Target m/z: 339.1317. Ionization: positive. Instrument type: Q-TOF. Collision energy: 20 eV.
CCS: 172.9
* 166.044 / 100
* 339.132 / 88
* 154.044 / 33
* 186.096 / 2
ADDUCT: [M+H]+
CANDIDATE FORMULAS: C9H19ClF4N6O (-0.2 ppm), C17H17F3N2O2 (+0.6 ppm), C20H19FN2S (-2.6 ppm), C15H22N4OS2 (+2.7 ppm), C14H19ClN6O2 (-4.1 ppm); 70 CHNOPSFCl formulas within 10 ppm
FORMULA: C15H22N4OS2
SMILES: Cc1nn2c(CNC3CCOC4(CCSC4)C3)c(C)nc2s1
